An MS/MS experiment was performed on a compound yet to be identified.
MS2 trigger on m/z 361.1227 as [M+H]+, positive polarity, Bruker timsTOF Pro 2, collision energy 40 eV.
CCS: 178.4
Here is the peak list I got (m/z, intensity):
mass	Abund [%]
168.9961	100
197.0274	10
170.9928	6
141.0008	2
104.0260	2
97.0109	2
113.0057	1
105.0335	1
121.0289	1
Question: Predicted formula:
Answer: C18H20N2O4S
Question: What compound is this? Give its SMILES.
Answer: CCNC(=O)c1cccc(NC(=O)c2ccccc2S(=O)(=O)CC)c1
